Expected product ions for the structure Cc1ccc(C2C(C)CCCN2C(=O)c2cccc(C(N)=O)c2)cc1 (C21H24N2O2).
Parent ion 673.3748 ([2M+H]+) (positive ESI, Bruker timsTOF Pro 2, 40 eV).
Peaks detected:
Strong [over 30%]:
337.192
Medium [5 to 30%]:
245.129, 173.133, 165.067, 148.040, 105.070
Weak [up to 5%]:
177.067, 131.086
CCS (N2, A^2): 256.9
